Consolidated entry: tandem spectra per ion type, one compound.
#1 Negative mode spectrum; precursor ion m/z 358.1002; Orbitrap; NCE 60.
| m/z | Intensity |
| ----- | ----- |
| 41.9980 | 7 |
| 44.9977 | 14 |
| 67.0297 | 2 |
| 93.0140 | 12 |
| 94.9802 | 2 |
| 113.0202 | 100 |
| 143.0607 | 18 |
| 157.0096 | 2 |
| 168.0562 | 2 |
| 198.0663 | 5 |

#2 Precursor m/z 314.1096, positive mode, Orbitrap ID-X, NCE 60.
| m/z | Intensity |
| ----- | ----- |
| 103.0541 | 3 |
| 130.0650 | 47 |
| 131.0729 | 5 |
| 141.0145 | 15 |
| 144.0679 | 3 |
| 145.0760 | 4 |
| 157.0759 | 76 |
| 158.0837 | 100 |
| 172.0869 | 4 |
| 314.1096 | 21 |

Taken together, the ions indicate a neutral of 313.1020 from 358.1002 as [M+HCOO]-, 313.1023 from 314.1096 as [M+H]+.
1. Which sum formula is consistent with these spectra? C17H13F2N3O
2. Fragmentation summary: from the [M+H]+ precursor, 172.0869 C10H10N3+, 158.0837 C10H10N2+, 157.0759 C10H9N2+, 145.0760 C9H9N2+, 141.0145 C7H3F2O+
3. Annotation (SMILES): O=C(NCc1ccc(-n2ccnc2)cc1)c1ccc(F)c(F)c1
4. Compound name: 3,4-DIFLUORO-N-{[4-(1H-IMIDAZOL-1-YL)PHENYL]METHYL}BENZAMIDE
